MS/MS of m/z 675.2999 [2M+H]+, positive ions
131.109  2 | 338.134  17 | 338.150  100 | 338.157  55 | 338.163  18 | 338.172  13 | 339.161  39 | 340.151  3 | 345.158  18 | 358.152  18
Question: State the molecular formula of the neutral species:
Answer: C16H23N3O3S
Question: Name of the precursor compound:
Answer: 1-{7-[(2-methylpiperazin-1-yl)sulfonyl]-1,2,3,4-tetrahydroquinolin-1-yl}ethan-1-one
Question: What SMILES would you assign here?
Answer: CC(=O)N1CCCc2ccc(S(=O)(=O)N3CCNCC3C)cc21
Question: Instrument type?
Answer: Bruker timsTOF Pro 2
Question: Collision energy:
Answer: 20 eV
Question: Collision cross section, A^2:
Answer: 243.5
